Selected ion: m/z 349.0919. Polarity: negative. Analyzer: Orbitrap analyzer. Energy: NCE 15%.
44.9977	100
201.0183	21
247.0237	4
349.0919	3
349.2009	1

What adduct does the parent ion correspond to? [M+HCOO]-
Neutral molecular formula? C16H16O6
Origin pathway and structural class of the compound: Shikimates and Phenylpropanoids; Coumarins
Exam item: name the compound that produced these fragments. Oxypeucedanin
Predicted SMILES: OC(C)(C)C(O)COc1c2ccoc2cc2oc(=O)ccc12
Which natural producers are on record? Prangos pabularia, Prangos latiloba, Prangos bucharica, Angelica dahurica and 10 more
